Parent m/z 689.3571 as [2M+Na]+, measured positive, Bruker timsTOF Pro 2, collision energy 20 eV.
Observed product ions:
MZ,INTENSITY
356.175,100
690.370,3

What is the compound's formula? C21H23N3O.
